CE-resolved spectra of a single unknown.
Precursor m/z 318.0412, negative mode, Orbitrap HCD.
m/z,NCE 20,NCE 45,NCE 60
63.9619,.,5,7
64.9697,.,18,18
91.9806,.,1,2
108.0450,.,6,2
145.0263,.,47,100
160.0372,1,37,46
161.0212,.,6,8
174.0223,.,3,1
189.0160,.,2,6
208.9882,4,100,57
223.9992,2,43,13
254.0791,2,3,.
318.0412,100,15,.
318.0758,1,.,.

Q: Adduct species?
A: [M-H]-
Q: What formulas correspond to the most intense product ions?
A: 64.9697 HO2S-
Q: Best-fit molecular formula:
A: C13H12F3NO3S
Q: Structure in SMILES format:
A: O=S(=O)(NCCc1ccoc1)c1cccc(C(F)(F)F)c1
